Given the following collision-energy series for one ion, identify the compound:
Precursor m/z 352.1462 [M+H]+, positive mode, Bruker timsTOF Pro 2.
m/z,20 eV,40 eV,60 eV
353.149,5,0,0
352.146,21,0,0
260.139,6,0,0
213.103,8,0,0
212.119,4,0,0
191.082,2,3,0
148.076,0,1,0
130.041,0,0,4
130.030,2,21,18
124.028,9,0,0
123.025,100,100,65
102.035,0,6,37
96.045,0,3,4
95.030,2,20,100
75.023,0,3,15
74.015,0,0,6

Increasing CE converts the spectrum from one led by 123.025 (C7H4FO+) to one led by 95.030 (C6H4F+).
Determine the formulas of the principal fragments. 123.025 C7H4FO+, 95.030 C6H4F+, 75.023 C6H3+. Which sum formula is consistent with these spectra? C20H18FN3O2. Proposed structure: C1CN(C(=O)c2cccc(C#N)c2)CCC1NC(=O)c1ccc(F)cc1.
